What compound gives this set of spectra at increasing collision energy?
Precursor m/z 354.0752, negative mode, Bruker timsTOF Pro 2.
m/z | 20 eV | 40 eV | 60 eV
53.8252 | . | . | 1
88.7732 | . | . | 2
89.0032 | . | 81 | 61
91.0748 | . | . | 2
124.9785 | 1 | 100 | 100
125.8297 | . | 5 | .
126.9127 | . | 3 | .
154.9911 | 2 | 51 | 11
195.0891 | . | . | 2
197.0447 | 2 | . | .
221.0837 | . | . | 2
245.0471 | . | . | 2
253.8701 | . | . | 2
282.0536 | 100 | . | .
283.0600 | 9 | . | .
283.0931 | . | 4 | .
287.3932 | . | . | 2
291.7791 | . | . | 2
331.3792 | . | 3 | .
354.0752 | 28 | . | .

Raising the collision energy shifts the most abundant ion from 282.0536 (C13H13ClNO4-) to 124.9785 (C6H2ClO-).
{"adduct": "[M-H]-", "formula": "C16H18ClNO6", "smiles": "O=C(O)CCN(CC1CCCO1)C(=O)c1cc(Cl)c2c(c1)OCO2", "name": "3-[1-(7-chloro-1,3-dioxaindan-5-yl)-N-[(oxolan-2-yl)methyl]formamido]propanoic acid"}
